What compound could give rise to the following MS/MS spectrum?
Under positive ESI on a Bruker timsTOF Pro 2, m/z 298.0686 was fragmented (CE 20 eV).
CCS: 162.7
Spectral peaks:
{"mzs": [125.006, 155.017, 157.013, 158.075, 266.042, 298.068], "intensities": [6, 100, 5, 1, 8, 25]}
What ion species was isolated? [M+H]+. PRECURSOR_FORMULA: C12H16N3O2S2+. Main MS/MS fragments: 266.042 C11H12N3OS2+, 155.017 C7H7O2S+, 125.006 C6H5OS+. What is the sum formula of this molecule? C12H15N3O2S2. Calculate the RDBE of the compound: 7. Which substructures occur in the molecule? ester, methoxy, thioether, thiophene. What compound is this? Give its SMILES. CCc1nnc(SCc2ccsc2C(=O)OC)n1C. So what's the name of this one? methyl 3-{[(5-ethyl-4-methyl-4H-1,2,4-triazol-3-yl)sulfanyl]methyl}thiophene-2-carboxylate.
